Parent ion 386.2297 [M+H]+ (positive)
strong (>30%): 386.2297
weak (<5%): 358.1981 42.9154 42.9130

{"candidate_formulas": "C19H27N7O2 (-0.5 ppm), C19H35N3OS2 (+0.7 ppm), C16H36FN3O2S2 (-2.3 ppm), C13H33Cl2N9 (-3.0 ppm), C12H32FN9S2 (+4.7 ppm); 24 CHNOPSFCl formulas within 5 ppm", "formula": "C19H27N7O2", "smiles": "CCOc1ccnc(NC2CCN(c3nc(C(=O)N(C)C)nc(C)c3C)C2)n1", "instrument": "Orbitrap ID-X", "collision_energy": "NCE 20"}
